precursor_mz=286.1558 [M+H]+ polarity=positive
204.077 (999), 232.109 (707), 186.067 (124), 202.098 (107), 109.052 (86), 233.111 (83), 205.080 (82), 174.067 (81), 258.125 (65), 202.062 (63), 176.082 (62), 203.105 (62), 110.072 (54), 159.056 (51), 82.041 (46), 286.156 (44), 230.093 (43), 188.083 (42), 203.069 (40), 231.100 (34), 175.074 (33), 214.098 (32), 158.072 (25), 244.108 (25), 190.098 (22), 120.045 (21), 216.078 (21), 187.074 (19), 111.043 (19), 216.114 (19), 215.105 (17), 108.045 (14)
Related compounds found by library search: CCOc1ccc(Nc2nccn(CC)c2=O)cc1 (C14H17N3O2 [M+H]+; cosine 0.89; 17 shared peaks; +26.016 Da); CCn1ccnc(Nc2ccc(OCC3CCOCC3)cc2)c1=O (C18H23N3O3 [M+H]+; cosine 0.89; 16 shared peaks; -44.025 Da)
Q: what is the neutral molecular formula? C16H19N3O2
Main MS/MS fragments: 232.109 C12H14N3O2+, 204.077 C10H10N3O2+, 186.067 C10H8N3O+
List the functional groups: aniline nitrogen; benzene ring
Report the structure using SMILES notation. CCn1ccnc(Nc2ccc(OCC3CC3)cc2)c1=O
Instrument: Bruker timsTOF Pro 2
Which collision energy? 40 eV
Collision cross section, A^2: 176.1
